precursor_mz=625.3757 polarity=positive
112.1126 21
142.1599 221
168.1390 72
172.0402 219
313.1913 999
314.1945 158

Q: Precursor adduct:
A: [2M+H]+
Q: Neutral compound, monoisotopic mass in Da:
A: 312.1838
Q: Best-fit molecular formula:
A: C19H24N2O2
Q: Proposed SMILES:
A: CCC1(CC)CCN(C(=O)c2c[nH]c(=O)c3ccccc23)CC1
Q: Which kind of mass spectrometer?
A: Bruker timsTOF Pro 2
Q: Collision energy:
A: 60 eV
Q: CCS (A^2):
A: 255.3
